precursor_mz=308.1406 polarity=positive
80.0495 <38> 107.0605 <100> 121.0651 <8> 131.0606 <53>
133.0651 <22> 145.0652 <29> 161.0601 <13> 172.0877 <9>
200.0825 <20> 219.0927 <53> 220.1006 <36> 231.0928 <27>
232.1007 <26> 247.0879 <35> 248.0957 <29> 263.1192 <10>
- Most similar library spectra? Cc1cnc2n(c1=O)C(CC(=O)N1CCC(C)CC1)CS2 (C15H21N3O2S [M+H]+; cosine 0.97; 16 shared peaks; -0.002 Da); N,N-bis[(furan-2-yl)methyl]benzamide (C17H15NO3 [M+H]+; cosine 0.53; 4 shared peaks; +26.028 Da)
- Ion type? [M+H]+
- Exact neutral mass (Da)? 307.1321
- Determine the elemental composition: C18H17N3O2
- Chemical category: Organoheterocyclic compounds / Benzodiazepines
- Which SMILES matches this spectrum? COc1ccc(C2Nc3ccccc3NC3=C2C(=O)NC3)cc1
- Instrument: Orbitrap ID-X
- Energy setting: 60% (normalized)
